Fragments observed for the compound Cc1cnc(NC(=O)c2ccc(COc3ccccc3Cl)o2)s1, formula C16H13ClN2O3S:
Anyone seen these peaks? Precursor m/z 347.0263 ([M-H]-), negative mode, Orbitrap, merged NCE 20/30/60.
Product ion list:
Abundant (over 30%): m/z 112.0094 126.9950 207.0213 220.0304 347.0253
Less abundant (5 to 30%): m/z 143.0500 152.0146 171.0447 177.0106 179.0275 304.0074 311.0493
